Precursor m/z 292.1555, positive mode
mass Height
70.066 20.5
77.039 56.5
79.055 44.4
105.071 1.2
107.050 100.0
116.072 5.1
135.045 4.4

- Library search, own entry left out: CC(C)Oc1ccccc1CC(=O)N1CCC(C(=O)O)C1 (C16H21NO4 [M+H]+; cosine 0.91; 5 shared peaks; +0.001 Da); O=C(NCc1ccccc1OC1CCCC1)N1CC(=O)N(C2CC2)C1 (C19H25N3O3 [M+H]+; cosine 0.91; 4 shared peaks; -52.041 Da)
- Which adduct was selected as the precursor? [M+H]+
- Exact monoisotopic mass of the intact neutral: 291.1471
- Candidate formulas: C9H18F5N5 (0.0 ppm), C16H21NO4 (+4.0 ppm), C16H22ClN3 (-6.9 ppm), C10H22N5O3P (+7.5 ppm), C13H25NO4S (-7.6 ppm); 17 CHNOPSFCl formulas within 10 ppm
- Top-ranked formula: C16H21NO4
- Precursor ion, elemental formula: C16H22NO4+
- Fragment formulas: 116.072 C5H10NO2+, 107.050 C7H7O+, 79.055 C6H7+, 77.039 C6H5+, 70.066 C4H8N+
- The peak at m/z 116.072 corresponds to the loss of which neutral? C11H12O2
- Groups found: carboxylic acid, amide, benzene ring, pyrrolidine
- What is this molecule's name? (2R)-1-{2-[2-(propan-2-yloxy)phenyl]acetyl}pyrrolidine-2-carboxylic acid
- Which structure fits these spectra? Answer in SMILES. CC(C)Oc1ccccc1CC(=O)N1CCCC1C(=O)O
- Which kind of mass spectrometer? Bruker timsTOF Pro 2
- CE: 60 eV
